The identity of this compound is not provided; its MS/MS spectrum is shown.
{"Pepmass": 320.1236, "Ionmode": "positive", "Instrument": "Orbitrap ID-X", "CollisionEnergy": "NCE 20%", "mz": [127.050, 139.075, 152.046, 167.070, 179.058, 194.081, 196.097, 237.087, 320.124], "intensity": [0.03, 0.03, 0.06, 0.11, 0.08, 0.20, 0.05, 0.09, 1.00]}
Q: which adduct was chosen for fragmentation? [M+H]+
Formula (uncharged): C15H17N3O5
Which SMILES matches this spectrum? COc1cc(OC)c(OC)cc1C=NNC(=O)c1cc(C)on1
